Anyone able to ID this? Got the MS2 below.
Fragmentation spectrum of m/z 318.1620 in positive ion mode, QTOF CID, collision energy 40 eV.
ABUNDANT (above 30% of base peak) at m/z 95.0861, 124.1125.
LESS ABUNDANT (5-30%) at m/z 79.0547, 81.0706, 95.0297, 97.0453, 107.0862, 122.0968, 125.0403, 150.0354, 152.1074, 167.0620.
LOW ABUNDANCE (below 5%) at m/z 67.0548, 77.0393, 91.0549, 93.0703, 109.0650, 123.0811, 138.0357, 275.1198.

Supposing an [M+H]+ ion, M works out to 318.1620 - 1.0073 = 317.1547 Da.
Elemental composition C17H20FN3O2 (+2.4 ppm, RDBE 9), picked from 31 formulas within 10 ppm.
Peak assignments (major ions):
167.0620 C8H8FN2O+, loss of C9H13NO
125.0403 C7H6FO+, loss of C10H15N3O
124.1125 C8H14N+, loss of C9H7FN2O2
97.0453 C6H6F+, loss of C11H15N3O2
95.0861 C7H11+, loss of C10H10FN3O2
95.0297 C6H4F+, loss of C11H17N3O2
81.0706 C6H9+, loss of C11H12FN3O2
Result: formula C17H20FN3O2, SMILES Fc1cccc(OCc2noc(C34CCCCC3CNC4)n2)c1
Configuration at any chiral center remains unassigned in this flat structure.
